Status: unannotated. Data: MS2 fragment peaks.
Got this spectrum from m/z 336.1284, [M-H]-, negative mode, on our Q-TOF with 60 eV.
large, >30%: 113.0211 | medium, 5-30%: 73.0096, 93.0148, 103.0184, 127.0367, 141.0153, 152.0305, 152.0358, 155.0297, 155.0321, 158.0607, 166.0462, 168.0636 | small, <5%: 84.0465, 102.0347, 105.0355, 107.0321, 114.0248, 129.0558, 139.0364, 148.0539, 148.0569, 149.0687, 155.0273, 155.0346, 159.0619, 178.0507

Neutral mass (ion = [M-H]-): 336.1284 + 1.0073 = 337.1357 Da.
Within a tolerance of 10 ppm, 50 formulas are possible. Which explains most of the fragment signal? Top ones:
C15H17F2N5O2 +1.9 ppm, 100%
C10H18ClF2N9 +4.5 ppm, 92%
C11H24N5O3PS +5.7 ppm, 99%
C10H20FN7O3S +7.2 ppm, 96%
C12H21F2N5O2S -8.1 ppm, 94%
Formula C15H17F2N5O2 matches the most product ion signal (+1.9 ppm, 9 rings plus double bonds).
Given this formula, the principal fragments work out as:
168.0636 C9H8F2N-, loss of C6H8N4O2
158.0607 C10H8NO-, loss of C5H8F2N4O
152.0305 C8H4F2N-, loss of C7H12N4O2
141.0153 C7H3F2O-, loss of C8H13N5O
127.0367 C7H5F2-, loss of C8H11N5O2
113.0211 C6H3F2-, loss of C9H13N5O2
93.0148 C6H2F-, loss of C9H14FN5O2
Annotated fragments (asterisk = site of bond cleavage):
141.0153 *OC(*)c1ccc(F)c(F)c1
127.0367 *C(*)c1ccc(F)c(F)c1
113.0211 *c1ccc(F)c(F)c1
It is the C15H17F2N5O2 compound drawn as Cn1ncnc1CNC(=O)N1CCOC(c2ccc(F)c(F)c2)C1.
